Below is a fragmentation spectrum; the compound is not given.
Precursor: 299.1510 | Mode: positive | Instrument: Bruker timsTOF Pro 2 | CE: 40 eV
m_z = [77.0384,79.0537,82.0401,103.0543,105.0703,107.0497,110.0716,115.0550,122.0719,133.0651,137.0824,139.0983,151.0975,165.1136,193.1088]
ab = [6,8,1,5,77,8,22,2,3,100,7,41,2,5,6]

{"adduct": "[M+H]+", "formula": "C16H18N4O2", "smiles": "O=C(C1CCc2ccccc2O1)N1CCC(c2nnc[nH]2)C1"}
